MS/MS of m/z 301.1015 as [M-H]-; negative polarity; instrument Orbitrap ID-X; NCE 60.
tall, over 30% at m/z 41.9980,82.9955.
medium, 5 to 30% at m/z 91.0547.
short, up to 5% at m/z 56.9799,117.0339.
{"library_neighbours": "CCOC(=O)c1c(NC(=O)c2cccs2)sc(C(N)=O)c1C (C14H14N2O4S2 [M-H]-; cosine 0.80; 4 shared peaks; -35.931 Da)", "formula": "C16H18N2O2S", "fragments": "91.0547 C7H7-, 82.9955 C4H3S-, 41.9980 CNO-", "smiles": "N(CCCNC(=O)c1cccs1)C(=O)Cc1ccccc1"}
